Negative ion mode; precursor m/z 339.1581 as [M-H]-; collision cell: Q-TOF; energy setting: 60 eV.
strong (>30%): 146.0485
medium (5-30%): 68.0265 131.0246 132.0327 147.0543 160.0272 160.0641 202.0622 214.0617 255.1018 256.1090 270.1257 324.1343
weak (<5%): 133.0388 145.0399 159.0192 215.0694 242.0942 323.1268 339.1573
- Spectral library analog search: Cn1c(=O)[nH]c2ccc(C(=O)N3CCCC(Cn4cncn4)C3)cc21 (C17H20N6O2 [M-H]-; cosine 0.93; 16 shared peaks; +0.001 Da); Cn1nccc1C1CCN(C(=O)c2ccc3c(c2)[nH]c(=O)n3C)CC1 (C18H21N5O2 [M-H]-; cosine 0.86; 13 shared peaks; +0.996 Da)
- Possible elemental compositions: C17H20N6O2 (+1.8 ppm), C22H22F2O (+4.4 ppm), C16H24N2O6 (+5.7 ppm); 49 CHNOPSFCl formulas within 10 ppm
- Elemental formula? C17H20N6O2
- Assign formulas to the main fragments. 324.1343 C16H16N6O2-, 270.1257 C15H16N3O2-, 202.0622 C10H8N3O2-, 131.0246 C7H3N2O-, 68.0265 C2H2N3-
- Structure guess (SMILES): Cn1c(=O)[nH]c2ccc(C(=O)N3CCC(Cn4cncn4)CC3)cc21
